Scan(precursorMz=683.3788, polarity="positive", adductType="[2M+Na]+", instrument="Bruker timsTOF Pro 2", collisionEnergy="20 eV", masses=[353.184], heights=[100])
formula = C19H26N2O3
precursor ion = C38H52N4NaO6+
